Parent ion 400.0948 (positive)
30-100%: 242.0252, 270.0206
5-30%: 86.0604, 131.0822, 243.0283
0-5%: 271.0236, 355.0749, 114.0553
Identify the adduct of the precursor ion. [M+H]+. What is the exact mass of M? 399.0864. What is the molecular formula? C17H16F3N3O3S. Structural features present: amide; benzene ring; morpholine; thiazole; trifluoromethyl. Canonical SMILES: FC(F)(F)c1cccc(-c2nc(CC(=O)N3CCOC(C(N)=O)C3)cs2)c1. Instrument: Bruker timsTOF Pro 2. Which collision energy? 40 eV. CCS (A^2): 184.4.
